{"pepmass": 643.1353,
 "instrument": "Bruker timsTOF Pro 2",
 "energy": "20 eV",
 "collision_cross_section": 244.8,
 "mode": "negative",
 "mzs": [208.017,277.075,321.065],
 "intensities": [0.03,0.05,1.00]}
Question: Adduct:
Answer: [2M-H]-
Question: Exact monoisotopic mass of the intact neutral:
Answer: 322.0720
Question: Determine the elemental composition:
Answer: C15H15ClN2O4
Question: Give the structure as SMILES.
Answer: O=C(O)C1COCCN1C(=O)Cn1ccc2ccc(Cl)cc21
